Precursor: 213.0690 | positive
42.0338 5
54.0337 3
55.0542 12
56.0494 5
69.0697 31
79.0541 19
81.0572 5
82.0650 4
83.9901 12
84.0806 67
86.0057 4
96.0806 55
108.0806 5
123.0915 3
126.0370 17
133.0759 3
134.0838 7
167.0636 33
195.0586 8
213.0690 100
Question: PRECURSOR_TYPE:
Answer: [M+H]+
Question: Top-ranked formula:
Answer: C9H12N2O2S
Question: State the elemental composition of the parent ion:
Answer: C9H13N2O2S+
Question: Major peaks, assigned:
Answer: 167.0636 C8H11N2S+, 84.0806 C5H10N+, 69.0697 C5H9+
Question: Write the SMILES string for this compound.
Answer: O=C(O)c1csc(N2CCCCC2)n1
Question: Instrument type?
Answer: Orbitrap ID-X
Question: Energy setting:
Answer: NCE 45%
